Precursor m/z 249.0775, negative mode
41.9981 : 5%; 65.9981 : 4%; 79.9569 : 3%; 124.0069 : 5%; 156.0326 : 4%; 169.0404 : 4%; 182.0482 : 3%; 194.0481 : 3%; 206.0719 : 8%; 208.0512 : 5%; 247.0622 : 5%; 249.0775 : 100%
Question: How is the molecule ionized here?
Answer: [M-H]-
Question: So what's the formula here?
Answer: C14H10N4O
Question: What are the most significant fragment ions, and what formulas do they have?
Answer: 208.0512 C12H6N3O-, 206.0719 C13H8N3-, 41.9981 CNO-
Question: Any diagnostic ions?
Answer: 41.9981 = cyanate
Question: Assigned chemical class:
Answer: Bipyridines and oligopyridines
Question: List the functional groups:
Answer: nitrile; pyridine; imidazole
Question: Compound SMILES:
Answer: Cc1[nH]c(=O)c(C#N)cc1-c1ccc2nccn2c1
Question: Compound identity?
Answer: Olprinone
Question: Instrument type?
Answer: Orbitrap ID-X
Question: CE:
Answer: merged NCE 20/45/60
